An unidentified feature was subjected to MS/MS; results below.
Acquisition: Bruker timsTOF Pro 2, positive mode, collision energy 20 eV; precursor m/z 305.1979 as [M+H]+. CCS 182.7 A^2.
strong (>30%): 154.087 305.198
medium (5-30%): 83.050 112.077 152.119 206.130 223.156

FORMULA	C16H24N4O2
SMILES	N(CCC(=O)Nc1cnc(C(C)(C)C)nc1)C(=O)C1CC1C
